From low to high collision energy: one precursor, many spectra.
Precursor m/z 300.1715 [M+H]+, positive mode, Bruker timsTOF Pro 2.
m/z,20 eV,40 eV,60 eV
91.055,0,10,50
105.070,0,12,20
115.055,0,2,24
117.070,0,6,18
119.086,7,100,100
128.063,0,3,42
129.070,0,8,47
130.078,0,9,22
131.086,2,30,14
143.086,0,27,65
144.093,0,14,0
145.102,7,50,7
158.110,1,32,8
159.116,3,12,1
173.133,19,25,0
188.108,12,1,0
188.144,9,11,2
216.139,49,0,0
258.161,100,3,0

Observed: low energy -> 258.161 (C15H20N3O+) base peak; high energy -> 119.086 (C9H11+) base peak.
{"formula": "C17H21N3O2", "smiles": "Cc1cc(C)cc(C2CCN(C(=O)c3noc(C)n3)CC2)c1"}
